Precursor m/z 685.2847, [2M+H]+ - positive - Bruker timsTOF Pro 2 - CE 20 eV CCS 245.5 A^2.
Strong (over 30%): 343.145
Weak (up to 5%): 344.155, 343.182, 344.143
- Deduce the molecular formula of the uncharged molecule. C19H19FN2O3
